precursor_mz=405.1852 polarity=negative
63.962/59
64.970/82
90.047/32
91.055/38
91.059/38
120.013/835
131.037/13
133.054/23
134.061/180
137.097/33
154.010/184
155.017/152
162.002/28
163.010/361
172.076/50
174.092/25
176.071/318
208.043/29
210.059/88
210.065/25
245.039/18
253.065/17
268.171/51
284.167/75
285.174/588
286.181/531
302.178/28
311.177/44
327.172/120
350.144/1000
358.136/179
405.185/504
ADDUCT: [M-H]-
FORMULA: C21H30N2O4S
FRAGMENTS: 350.144 C18H24NO4S-; 285.174 C18H23NO2-; 120.013 C3H6NO2S-
GROUPS: amide; sulfonamide; benzene ring
NAME: 5-(cyclopropylsulfamoyl)-2-methyl-N-({1-oxaspiro[4.5]decan-2-yl}methyl)benzamide
SMILES: Cc1ccc(S(=O)(=O)NC2CC2)cc1C(=O)NCC1CCC2(CCCCC2)O1
INSTRUMENT: Bruker timsTOF Pro 2
COLLISION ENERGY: 40 eV
CCS: 198.2
